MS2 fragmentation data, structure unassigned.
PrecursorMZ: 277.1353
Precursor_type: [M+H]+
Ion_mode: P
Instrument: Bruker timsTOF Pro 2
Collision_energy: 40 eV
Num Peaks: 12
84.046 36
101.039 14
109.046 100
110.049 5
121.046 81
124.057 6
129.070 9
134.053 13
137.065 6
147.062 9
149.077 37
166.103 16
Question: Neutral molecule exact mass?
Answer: 276.1274
Question: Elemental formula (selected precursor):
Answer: C15H18FN2O2+
Question: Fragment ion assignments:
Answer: 166.103 C10H13FN+; 149.077 C10H10F+; 147.062 C10H8F+; 134.053 C9H7F+; 129.070 C10H9+; 121.046 C8H6F+; 109.046 C7H6F+; 84.046 C4H6NO+
Question: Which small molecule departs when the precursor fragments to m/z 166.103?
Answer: C5H5NO2
Question: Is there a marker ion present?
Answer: 109.046 = fluorobenzyl
Question: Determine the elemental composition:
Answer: C15H17FN2O2
Question: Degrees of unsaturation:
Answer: 8
Question: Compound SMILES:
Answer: O=C1CCC(C(=O)NCC2(c3ccc(F)cc3)CC2)N1
